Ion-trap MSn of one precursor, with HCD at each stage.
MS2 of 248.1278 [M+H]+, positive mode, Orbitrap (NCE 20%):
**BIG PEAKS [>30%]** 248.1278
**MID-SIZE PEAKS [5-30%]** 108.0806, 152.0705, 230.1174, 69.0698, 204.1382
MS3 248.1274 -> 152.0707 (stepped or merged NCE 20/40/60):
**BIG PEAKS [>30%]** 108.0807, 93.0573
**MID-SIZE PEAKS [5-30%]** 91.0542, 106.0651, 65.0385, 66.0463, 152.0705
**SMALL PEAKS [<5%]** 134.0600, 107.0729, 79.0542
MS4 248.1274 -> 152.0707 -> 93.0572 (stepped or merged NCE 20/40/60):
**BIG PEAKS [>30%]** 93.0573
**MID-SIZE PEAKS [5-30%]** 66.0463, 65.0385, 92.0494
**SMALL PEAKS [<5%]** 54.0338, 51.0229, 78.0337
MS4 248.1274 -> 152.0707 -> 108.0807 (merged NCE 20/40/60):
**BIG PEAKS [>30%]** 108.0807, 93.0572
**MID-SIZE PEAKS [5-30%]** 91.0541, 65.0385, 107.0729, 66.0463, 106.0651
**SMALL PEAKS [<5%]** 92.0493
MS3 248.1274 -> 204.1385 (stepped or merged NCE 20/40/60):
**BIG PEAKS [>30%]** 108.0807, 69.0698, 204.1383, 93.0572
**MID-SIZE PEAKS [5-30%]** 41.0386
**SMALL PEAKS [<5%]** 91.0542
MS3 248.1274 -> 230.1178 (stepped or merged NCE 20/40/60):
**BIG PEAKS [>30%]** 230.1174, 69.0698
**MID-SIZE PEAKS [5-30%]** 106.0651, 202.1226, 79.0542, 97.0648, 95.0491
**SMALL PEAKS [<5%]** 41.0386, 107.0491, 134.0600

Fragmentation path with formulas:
C14H18NO3+ -(C6H8O)-> C8H10NO2+ -(C2H3O2)-> C6H7N+
C14H18NO3+ -(C6H8O)-> C8H10NO2+ -(CO2)-> C7H10N+
C14H18NO3+ -(CO2)-> C13H18NO+
C14H18NO3+ -(H2O)-> C14H16NO2+
Molecular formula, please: C14H17NO3. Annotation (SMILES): Cc1cc(NC(=O)C2CCCC2)ccc1C(=O)O.
